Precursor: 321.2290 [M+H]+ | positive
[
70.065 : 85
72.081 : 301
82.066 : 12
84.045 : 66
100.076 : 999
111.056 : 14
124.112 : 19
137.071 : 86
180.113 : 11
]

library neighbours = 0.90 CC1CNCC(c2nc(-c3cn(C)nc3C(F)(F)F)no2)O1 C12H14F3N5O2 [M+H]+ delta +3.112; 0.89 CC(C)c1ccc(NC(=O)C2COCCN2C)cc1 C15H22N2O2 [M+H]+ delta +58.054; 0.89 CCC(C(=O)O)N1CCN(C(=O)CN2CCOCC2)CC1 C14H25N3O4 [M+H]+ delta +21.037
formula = C17H28N4O2
rdbe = 6
smiles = Cc1cc(O)nc(C(C)N2CCCC(CN3CCOCC3)C2)n1
instrument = Bruker timsTOF Pro 2
collision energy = 60 eV
ccs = 173.4
